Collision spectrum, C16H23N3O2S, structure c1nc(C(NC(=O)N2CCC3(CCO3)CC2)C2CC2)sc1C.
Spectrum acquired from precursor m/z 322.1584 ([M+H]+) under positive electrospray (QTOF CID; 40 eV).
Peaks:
ion 110.097: 3 "C7H12N+"
ion 112.022: 4 "C5H6NS+"
ion 119.074: 2 "C8H9N+"
ion 128.108: 4 "C7H14NO+"
ion 137.030: 19 "C7H7NS+"
ion 150.038: 33 "C8H8NS+"
ion 152.054: 100 "C8H10NS+"
ion 154.050: 5
CCS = 177.9
